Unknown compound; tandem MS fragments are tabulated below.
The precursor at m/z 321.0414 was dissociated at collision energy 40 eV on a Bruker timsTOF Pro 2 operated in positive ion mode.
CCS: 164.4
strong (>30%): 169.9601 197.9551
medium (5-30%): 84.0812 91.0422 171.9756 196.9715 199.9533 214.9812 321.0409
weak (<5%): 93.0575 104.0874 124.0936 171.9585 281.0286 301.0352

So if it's [M+H]+, the molecule itself is 321.0414 - 1.0073 = 320.0341 Da.
Allowing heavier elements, C12H15BrF2N2O fits at +1.7 ppm (RDBE 5).
The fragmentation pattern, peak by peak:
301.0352 C12H15BrFN2O+, loss of hydrogen fluoride (FH)
214.9812 C7H8BrN2O+, loss of C5H8F2
197.9551 C7H5BrNO+, loss of C5H11F2N
171.9756 C6H7BrN+, loss of C6H9F2NO
169.9601 C6H5BrN+, loss of C6H11F2NO
91.0422 C6H5N+, loss of C6H11BrF2NO
84.0812 C5H10N+, loss of C7H6BrF2NO
Substructures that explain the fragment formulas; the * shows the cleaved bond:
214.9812 *NC(=O)c1cncc(Br)c1C
197.9551 *C(=O)c1cncc(Br)c1C
171.9756 *c1cncc(Br)c1C
169.9601 *c1cncc(Br)c1C
The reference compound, Cc1c(Br)cncc1C(=O)NC(C)(C)C(C)(F)F, has the formula C12H15BrF2N2O.
